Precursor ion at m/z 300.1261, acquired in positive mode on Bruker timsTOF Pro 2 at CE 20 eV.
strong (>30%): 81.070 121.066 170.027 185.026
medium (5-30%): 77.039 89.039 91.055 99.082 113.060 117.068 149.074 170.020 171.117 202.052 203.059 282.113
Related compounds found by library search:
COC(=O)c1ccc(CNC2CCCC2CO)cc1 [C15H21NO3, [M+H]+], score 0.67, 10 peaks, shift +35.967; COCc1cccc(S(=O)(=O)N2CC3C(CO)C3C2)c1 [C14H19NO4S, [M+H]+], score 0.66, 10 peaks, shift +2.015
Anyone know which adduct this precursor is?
[M+H]+
Best-fit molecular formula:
C14H21NO4S
What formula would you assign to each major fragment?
185.026 C8H9O3S+; 170.027 C7H8NO2S+; 121.066 C8H9O+; 91.055 C7H7+; 81.070 C6H9+
Suggested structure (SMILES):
COCc1cccc(S(=O)(=O)NC2CCC(CO)C2)c1
